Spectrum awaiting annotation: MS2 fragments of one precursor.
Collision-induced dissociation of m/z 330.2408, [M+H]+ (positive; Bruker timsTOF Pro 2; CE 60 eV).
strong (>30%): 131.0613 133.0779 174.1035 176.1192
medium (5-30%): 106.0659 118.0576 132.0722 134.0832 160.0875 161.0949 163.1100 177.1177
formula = C17H27N7
smiles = n1nc(CN2CCCC2c2ccc(N(C)C)nn2)n(C)c1C(C)C
